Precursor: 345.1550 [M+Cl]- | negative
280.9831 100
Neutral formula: C17H24F2N2O
Any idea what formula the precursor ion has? C17H24ClF2N2O-
Which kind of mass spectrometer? Orbitrap ID-X
Which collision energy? NCE 20
